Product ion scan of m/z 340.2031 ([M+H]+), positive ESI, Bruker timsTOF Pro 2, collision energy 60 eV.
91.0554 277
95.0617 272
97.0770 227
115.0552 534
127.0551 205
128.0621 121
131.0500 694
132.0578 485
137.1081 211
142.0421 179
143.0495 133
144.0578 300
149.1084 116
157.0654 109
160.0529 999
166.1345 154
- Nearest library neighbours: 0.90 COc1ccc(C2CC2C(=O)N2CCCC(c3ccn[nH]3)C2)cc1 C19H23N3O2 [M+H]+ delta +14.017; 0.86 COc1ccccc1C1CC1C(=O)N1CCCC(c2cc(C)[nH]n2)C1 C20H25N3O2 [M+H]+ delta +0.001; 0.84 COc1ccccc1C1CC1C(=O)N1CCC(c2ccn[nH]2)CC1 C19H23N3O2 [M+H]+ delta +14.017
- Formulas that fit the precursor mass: C17H26FN3O3 (0.0 ppm), C13H25N9S (+1.4 ppm), C11H27FN7O2P (+3.1 ppm), C20H25N3O2 (+3.4 ppm), C14H30ClN3O4 (+9.8 ppm); 28 CHNOPSFCl formulas within 10 ppm
- Predicted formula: C20H25N3O2
- Exercise: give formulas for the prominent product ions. 160.0529 C8H6N3O+, 131.0500 C9H7O+, 115.0552 C9H7+
- Diagnostic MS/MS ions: 91.0554 = benzyl/tropylium
- Report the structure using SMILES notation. COc1cccc(C2CC2C(=O)N2CCCC(c3cc(C)[nH]n3)C2)c1
